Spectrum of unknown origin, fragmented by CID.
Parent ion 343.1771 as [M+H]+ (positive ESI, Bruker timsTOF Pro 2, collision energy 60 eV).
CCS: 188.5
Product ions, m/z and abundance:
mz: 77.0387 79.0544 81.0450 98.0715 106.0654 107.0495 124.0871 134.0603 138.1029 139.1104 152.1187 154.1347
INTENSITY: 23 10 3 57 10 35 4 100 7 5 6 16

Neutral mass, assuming [M+H]+: 343.1771 - 1.0073 = 342.1698 Da.
A 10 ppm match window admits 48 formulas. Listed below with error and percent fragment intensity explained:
C11H22N10OS -0.2 ppm, 100%
C15H23FN4O4 -1.5 ppm, 100%
C18H22N4O3 +1.8 ppm, 100%
C16H19FN8 -5.4 ppm, 100%
Both C18H22N4O3 and C16H19FN8 annotate the same product ions, yet the formula is C18H22N4O3 (+1.8 ppm, RDBE 10).
Assigned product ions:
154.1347 C8H16N3+, loss of C10H7NO3
134.0603 C8H8NO+, loss of C10H15N3O2
107.0495 C7H7O+, loss of C11H16N4O2
98.0715 C4H8N3+, loss of C14H15NO3
77.0387 C6H5+, loss of C12H18N4O3; phenyl
Possible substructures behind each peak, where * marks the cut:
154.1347 *Nc1cc(C(C)(C)C)nn1C
107.0495 *COc1ccccc1*
98.0715 *Nc1cc(*)nn1C
77.0387 *c1ccccc1*
Answer: C18H22N4O3, Cn1nc(C(C)(C)C)cc1NC(=O)CN1C(=O)COc2ccccc21
